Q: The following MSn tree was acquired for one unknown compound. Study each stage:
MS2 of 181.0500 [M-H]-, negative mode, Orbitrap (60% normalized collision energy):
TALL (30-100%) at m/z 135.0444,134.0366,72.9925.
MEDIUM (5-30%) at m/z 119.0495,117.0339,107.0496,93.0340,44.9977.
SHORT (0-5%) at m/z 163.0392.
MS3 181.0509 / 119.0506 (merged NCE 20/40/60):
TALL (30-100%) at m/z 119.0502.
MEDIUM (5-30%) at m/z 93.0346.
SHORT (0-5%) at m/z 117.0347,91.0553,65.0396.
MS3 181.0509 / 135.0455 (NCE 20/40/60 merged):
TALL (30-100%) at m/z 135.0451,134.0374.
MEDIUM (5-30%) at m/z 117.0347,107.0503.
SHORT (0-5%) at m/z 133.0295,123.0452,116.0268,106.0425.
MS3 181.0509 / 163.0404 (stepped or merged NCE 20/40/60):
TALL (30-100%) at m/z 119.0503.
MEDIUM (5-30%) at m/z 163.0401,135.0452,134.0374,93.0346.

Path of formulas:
C9H9O4-, minus CH2O3 gives C8H7O-
C9H9O4-, minus CH2O2 gives C8H7O2-
C9H9O4-, minus H2O gives C9H7O3-
Elemental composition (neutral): C9H10O4
Propose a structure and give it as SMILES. O=C(O)C(O)Cc1ccc(O)cc1
What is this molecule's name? (+-)-3-(4-Hydroxyphenyl)lactic acid
